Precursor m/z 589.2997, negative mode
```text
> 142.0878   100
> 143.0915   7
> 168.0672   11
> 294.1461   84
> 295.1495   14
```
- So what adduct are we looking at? [2M-H]-
- How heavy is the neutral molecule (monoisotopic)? 295.1532
- State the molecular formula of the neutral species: C14H21N3O4
- Which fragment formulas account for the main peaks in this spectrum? 294.1461 C14H20N3O4-; 168.0672 C8H10NO3-; 142.0878 C7H12NO2-
- What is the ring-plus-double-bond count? 6
- Structural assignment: CC(C)c1cc(NC(=O)NC2CCC(C(=O)O)CC2)no1
- Instrument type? Bruker timsTOF Pro 2
- Collision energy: stepped 20/40/60 eV
- Collision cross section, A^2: 254.6
